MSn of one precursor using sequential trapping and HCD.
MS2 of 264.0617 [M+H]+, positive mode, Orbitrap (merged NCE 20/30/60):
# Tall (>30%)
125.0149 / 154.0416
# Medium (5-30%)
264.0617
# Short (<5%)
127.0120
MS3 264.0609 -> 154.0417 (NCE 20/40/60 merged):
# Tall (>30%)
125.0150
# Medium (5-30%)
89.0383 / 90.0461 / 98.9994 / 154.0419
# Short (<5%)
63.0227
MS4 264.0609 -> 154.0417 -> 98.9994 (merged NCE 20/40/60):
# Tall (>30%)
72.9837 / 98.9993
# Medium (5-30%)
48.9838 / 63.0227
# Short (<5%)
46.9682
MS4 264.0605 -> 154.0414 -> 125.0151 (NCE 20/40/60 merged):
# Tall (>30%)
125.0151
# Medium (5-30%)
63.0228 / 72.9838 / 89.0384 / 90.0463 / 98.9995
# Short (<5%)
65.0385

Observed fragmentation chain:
C14H15ClNS+ -(C6H6S)-> C8H9ClN+ -(C3H5N)-> C5H4Cl+
C14H15ClNS+ -(C6H6S)-> C8H9ClN+ -(CH3N)-> C7H6Cl+
What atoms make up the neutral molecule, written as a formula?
C14H14ClNS
What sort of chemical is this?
Organoheterocyclic compounds / Thienopyridines
Substance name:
ticlopidine
What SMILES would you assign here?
c1(Cl)ccccc1CN1CCc2sccc2C1
